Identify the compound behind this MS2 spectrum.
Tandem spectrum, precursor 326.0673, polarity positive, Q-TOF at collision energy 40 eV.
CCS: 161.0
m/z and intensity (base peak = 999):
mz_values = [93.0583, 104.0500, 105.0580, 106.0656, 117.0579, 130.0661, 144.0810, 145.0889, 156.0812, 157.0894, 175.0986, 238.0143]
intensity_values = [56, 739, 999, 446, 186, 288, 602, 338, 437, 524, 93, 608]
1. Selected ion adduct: [M+H]+
2. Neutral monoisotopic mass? 325.0596
3. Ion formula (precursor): C12H15F3NO4S+
4. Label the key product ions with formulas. 156.0812 C11H10N+; 145.0889 C10H11N+; 144.0810 C10H10N+; 117.0579 C8H7N+; 106.0656 C7H8N+; 104.0500 C7H6N+
5. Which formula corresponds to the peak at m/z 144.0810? C10H10N+
6. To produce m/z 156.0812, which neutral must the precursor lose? CH5F3O4S
7. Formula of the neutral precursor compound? C12H14F3NO4S
8. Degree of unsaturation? 5
9. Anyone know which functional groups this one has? sulfone, alcohol, aniline nitrogen, benzene ring, trifluoromethyl
10. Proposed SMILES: O=S(=O)(c1ccccc1NCC1(CO)COC1)C(F)(F)F
